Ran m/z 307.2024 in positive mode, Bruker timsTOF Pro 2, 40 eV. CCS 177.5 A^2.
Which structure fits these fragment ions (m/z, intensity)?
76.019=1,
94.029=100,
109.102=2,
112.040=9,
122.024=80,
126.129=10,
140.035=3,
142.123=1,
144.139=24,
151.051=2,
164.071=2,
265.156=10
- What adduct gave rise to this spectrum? [M+H]+
- Composition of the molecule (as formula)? C17H26N2O3
- Suggested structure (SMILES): CC(C)Oc1ccc(C(=O)N2CCCC(CCO)CC2)nc1
